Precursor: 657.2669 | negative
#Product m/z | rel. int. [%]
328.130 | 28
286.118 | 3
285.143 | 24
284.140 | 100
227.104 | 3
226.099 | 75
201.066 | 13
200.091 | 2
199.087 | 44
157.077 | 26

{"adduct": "[2M-H]-", "formula": "C17H19N3O4", "precursor_ion": "C34H37N6O8-", "fragments": "328.130 C17H18N3O4-, 284.140 C16H18N3O2-, 226.099 C13H12N3O-, 199.087 C12H11N2O-, 157.077 C10H9N2-", "smiles": "Cc1cnn(-c2ccc(C(=O)N3CCOCC3CC(=O)O)cc2)c1", "name": "2-{4-[4-(4-methyl-1H-pyrazol-1-yl)benzoyl]morpholin-3-yl}acetic acid", "instrument": "Bruker timsTOF Pro 2", "collision_energy": "60 eV", "ccs": "257.5"}
